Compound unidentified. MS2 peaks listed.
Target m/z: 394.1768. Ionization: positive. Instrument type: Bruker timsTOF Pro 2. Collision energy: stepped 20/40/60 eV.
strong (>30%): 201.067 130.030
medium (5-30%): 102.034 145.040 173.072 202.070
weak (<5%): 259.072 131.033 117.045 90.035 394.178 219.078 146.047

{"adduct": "[M+H]+", "formula": "C22H23N3O4", "smiles": "CCc1cccc(C)c1NC(=O)COC(=O)c1nn(CC)c(=O)c2ccccc12"}
